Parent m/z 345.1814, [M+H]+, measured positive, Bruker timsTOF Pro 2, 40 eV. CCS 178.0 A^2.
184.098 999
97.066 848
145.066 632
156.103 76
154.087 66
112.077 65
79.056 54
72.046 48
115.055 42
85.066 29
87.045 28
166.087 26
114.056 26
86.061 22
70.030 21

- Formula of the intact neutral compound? C19H24N2O4
- Propose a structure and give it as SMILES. Cc1oc2ccccc2c1CNC(=O)N1CCOC2(CCCOC2)C1
- Compound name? N-[(2-methyl-1-benzofuran-3-yl)methyl]-1,8-dioxa-4-azaspiro[5.5]undecane-4-carboxamide
